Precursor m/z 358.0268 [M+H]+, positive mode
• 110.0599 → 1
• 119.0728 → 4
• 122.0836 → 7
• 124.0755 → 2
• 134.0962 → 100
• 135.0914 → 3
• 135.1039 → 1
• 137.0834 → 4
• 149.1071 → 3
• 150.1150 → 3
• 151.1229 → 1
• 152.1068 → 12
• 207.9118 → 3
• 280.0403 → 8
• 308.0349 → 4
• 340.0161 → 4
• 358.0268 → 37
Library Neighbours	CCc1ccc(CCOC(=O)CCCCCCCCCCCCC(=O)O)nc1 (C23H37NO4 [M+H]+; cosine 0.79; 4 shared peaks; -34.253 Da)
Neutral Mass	357.0202
Formula	C15H14Cl3N3O
Groups	amide, pyridine, aryl chloride
Smiles	Cc1ccnc(C(C)C)c1NC(=O)c1cc(Cl)c(Cl)nc1Cl
Instrument	Orbitrap ID-X
Collision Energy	NCE 45
